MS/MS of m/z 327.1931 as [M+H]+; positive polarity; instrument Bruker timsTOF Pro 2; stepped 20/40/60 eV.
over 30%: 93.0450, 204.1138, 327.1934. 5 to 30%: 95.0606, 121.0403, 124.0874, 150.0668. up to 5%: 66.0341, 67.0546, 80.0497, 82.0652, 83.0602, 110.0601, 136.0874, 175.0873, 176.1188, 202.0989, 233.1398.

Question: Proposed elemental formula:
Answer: C17H22N6O
Question: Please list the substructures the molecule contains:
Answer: amide, aniline nitrogen, piperidine, pyrimidine
Question: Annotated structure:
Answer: c1(N(C)C2CCN(C(=O)c3ccnc(C)n3)CC2)ccc(C)nn1
